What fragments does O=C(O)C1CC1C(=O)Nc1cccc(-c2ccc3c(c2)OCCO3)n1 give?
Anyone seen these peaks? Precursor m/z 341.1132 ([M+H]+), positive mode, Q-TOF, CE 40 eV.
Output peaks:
85.0292:4[C4H5O2+] 113.0240:13[C5H5O3+] 140.0504:4[C10H6N+] 156.0451:10[C10H6NO+] 156.0810:2[C11H10N+] 173.0714:14[C10H9N2O+] 184.0398:3[C11H6NO2+] 184.0769:2[C12H10NO+] 186.0559:6[C11H8NO2+] 201.0667:7[C11H9N2O2+] 212.0711:66[C13H10NO2+] 229.0976:100[C13H13N2O2+] 230.0819:11 255.0771:14[C14H11N2O3+] 267.1135:7[C16H15N2O2+] 269.0929:53[C15H13N2O3+] 295.1082:5[C17H15N2O3+] 323.1040:6[C18H15N2O4+] 341.1147:5[C18H17N2O5+]
Ion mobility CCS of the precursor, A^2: 186.3
